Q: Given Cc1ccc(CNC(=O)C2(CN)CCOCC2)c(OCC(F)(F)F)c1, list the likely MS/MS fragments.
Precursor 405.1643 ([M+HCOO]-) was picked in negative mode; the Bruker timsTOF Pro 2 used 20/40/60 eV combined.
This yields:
m=128.0465 i=13
m=158.0613 i=8 C10H8NO-
m=160.0568 i=25
m=176.0517 i=13 C10H7FNO-
m=270.1120 i=2 C14H15F3NO-
m=339.1527 i=100 C17H21F2N2O3-
m=343.1410 i=56
m=359.1589 i=46 C17H22F3N2O3-
Ion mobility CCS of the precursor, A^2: 190.5
